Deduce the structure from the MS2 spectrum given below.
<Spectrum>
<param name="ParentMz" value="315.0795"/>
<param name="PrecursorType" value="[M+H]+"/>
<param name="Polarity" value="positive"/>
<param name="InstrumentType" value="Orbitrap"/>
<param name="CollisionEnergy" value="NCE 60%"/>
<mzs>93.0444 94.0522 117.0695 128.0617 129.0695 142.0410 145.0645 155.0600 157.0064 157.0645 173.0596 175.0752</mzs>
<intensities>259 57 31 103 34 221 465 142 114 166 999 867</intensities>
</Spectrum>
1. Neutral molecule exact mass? 314.0725
2. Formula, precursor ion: C16H15N2O3S+
3. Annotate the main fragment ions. 145.0645 C10H9O+, 142.0410 C10H6O+, 93.0444 C5H5N2+
4. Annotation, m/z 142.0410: C10H6O+
5. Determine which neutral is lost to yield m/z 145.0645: C6H6N2O2S
6. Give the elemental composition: C16H14N2O3S
7. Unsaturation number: 11
8. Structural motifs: methoxy; aniline nitrogen; sulfonamide; benzene ring; pyridine
9. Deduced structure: COc1ccc(S(=O)(=O)Nc2ccncc2)c2ccccc12
